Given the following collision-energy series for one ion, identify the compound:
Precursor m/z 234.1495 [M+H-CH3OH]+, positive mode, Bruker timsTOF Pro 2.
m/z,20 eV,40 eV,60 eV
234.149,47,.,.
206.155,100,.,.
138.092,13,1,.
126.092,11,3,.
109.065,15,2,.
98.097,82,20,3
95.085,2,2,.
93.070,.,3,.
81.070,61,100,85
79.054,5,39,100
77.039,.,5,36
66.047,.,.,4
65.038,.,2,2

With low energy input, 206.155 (C13H20NO+) is the prominent product ion; with high energy input, 79.054 (C6H7+) is.
{"formula": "C15H23NO3", "smiles": "COC(=O)C1(CNC(=O)C2CC=CCC2)CCCC1"}
